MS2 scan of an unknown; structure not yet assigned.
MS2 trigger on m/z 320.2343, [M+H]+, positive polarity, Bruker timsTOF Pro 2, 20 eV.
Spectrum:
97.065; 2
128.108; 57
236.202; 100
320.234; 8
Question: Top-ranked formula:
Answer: C18H29N3O2
Question: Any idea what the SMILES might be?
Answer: CC1=CCCC(C)C1CNC(c1nc(C)no1)C1CCOCC1
Question: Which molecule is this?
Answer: [(2,6-dimethylcyclohex-2-en-1-yl)methyl][(3-methyl-1,2,4-oxadiazol-5-yl)(oxan-4-yl)methyl]amine
